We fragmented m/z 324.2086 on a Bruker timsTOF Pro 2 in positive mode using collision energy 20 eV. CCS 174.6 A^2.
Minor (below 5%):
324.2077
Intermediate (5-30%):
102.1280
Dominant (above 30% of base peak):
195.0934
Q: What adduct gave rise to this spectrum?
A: [M+H]+
Q: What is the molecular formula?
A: C17H26FN3O2
Q: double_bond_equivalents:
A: 6
Q: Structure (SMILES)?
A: CC(=O)Nc1cc(NC(C)C(=O)N(C(C)C)C(C)C)ccc1F
Q: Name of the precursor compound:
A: 2-[(3-acetamido-4-fluorophenyl)amino]-N,N-bis(propan-2-yl)propanamide
